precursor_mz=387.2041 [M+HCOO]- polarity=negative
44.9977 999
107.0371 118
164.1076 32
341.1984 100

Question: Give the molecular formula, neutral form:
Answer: C19H26N4O2
Question: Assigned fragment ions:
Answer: 341.1984 C19H25N4O2-, 164.1076 C10H14NO-
Question: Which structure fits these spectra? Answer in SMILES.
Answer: CCCCOc1ccc(NC(=O)NCc2cnn3c2CCCC3)cc1
Question: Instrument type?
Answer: Orbitrap ID-X
Question: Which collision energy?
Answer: NCE 15/20/60 merged
